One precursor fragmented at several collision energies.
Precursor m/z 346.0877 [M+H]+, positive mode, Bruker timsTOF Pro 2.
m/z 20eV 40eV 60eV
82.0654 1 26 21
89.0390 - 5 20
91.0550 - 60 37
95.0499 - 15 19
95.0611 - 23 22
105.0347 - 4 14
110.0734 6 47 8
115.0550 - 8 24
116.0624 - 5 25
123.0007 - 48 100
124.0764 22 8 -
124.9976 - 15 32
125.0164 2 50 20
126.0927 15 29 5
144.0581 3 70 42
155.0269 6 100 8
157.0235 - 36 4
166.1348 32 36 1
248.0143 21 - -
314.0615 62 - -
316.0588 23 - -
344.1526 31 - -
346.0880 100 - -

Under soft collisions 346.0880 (C15H21ClNO4S+) leads; under hard collisions 123.0007 (C7H4Cl+) leads.
Q: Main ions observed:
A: 314.0615 C14H17ClNO3S+; 248.0143 C9H11ClNO3S+; 155.0269 C8H8ClO+; 126.0927 C7H12NO+; 125.0164 C7H6Cl+; 124.0764 C7H10NO+; 123.0007 C7H4Cl+; 110.0734 C7H10O+
Q: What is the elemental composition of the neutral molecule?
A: C15H20ClNO4S
Q: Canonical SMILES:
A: COCc1cc(Cl)cc(S(=O)(=O)N2CCC3(CCOC3)C2)c1
